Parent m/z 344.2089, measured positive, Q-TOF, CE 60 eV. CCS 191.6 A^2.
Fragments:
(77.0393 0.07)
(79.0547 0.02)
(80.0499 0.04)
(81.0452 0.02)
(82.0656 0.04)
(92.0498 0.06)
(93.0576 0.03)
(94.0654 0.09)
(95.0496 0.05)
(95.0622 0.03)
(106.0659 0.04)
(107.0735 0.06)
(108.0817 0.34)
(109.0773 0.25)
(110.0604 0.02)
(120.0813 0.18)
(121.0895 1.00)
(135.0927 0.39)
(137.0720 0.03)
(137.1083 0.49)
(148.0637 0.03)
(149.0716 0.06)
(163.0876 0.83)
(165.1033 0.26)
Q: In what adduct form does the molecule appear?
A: [M+H]+
Q: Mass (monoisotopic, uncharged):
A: 343.2008
Q: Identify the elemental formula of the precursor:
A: C18H26N5O2+
Q: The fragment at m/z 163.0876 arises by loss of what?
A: C9H15N3O
Q: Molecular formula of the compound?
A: C18H25N5O2
Q: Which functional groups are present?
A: urea, pyridine
Q: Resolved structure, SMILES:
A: CCc1n[nH]c(=O)c(CNC(=O)NCc2cc(C)nc(C)c2)c1CC
Q: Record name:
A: 3-[(5,6-diethyl-3-oxo-2,3-dihydropyridazin-4-yl)methyl]-1-[(2,6-dimethylpyridin-4-yl)methyl]urea
